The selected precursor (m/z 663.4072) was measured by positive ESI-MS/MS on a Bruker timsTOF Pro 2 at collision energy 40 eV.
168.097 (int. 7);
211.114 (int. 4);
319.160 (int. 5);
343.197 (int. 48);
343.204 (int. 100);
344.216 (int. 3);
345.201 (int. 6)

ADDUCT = [2M+Na]+
FORMULA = C18H28N2O3
RDBE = 6
SMILES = Cc1cc(C)c(CNC(=O)N2CCCC(OCCO)C2)c(C)c1
